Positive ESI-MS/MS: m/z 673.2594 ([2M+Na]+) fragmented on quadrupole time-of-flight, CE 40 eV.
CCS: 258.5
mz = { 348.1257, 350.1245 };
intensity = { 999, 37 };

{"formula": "C16H23NO4S"}
